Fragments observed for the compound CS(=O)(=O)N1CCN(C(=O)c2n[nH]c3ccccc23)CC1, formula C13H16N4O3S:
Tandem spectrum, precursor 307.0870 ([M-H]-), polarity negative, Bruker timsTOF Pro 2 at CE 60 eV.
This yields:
(63.962,2.6%)(O2S-) (78.973,45.9%)(HNO2S-) (90.034,2.7%) (93.996,58.9%)(CH4NO2S-) (117.046,100.0%)(C7H5N2-).
Collision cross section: 171.1
